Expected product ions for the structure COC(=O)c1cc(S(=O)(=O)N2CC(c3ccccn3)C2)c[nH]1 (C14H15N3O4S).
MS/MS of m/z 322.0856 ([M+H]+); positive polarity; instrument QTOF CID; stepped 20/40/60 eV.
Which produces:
above 30% of base peak: [322.086 [C14H16N3O4S+]; 290.060 [C13H12N3O3S+]; 155.975 [C5H2NO3S+]; 106.066 [C7H8N+]]
5-30%: [188.002 [C6H6NO4S+]; 134.084 [C8H10N2+]; 118.066 [C8H8N+]; 78.035 [C5H4N+]]
